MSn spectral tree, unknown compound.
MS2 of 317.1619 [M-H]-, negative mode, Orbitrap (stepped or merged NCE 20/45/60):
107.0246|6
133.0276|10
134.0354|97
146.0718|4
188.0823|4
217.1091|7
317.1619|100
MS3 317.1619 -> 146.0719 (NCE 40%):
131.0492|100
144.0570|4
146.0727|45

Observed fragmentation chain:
C16H21N4O3- -(C8H13NO3)-> C8H8N3-
Formula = C16H22N4O3
Smiles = CCCOCC(=O)N1CCC(n2c(=O)[nH]c3cccnc32)CC1
